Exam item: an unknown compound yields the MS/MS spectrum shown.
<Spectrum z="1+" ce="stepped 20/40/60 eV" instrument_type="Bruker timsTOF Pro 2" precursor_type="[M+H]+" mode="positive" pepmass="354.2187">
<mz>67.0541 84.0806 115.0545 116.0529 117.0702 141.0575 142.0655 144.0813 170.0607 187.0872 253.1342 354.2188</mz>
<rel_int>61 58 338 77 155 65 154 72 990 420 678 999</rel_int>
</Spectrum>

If [M+H]+ is correct, the neutral compound is 354.2187 - 1.0073 = 353.2114 Da.
30 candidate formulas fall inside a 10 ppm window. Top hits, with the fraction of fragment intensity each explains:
C13H29ClFN7O +2.3 ppm, 56%
C12H29FN7O2P +2.8 ppm, 72%
C21H27N3O2 +3.1 ppm, 96%
C16H28ClN7 +5.5 ppm, 88%
C14H24FN9O +7.5 ppm, 63%
Fragment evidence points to C21H27N3O2; deviation +3.1 ppm, 10 rings plus double bonds.
Major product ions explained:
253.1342 C16H17N2O+, loss of C5H11NO
187.0872 C11H11N2O+, loss of C10H17NO
170.0607 C11H8NO+, loss of C10H20N2O
117.0702 C9H9+, loss of C12H19N3O2
115.0545 C9H7+, loss of C12H21N3O2
Observed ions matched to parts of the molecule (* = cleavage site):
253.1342 *C1CCCC1NC(=O)c1ccc(C2(C#N)CC2)cc1
187.0872 *NC(=O)c1ccc(C2(C#N)CC2)cc1
170.0607 *C(=O)c1ccc(C2(C#N)CC2)cc1
117.0702 *c1ccc(C2(*)CC2)cc1
Final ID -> COC1CCN(C2CCCC2NC(=O)c2ccc(C3(C#N)CC3)cc2)C1 | C21H27N3O2
